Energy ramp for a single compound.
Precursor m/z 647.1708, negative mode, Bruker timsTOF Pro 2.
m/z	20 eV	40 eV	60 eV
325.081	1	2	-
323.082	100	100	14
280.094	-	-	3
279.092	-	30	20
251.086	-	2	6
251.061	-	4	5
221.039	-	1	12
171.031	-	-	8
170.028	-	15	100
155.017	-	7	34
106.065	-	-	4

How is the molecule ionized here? [2M-H]-
Product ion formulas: 170.028 C7H8NO2S-; 155.017 C7H7O2S-
Assigned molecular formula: C13H16N4O4S
Deduced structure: CCn1cc(CNS(=O)(=O)c2cc(C)cc(C(=O)O)c2)nn1
